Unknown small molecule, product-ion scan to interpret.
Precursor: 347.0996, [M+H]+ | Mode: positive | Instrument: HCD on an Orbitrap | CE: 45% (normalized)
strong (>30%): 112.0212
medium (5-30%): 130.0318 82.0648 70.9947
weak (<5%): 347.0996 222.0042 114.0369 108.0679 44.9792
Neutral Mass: 346.0922
Precursor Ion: C16H19N4OS2+
Fragments: 112.0212 C5H6NS+, 82.0648 C5H8N+
Formula: C16H18N4OS2
Rdbe: 10
Groups: tertiary amine; piperidine; thiophene; thiazole
Smiles: Cc1nc(CN2CCC(c3nnc(-c4ccsc4)o3)CC2)cs1
